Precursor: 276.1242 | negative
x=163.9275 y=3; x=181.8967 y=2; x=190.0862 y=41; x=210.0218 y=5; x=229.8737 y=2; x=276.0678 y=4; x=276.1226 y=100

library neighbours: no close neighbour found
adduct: [M-H]-
neutral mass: 277.1314
formula: C15H19NO4
smiles: CC(CNC(=O)c1cccc(C2CCOC2)c1)C(=O)O
instrument: Orbitrap ID-X
collision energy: NCE 20%
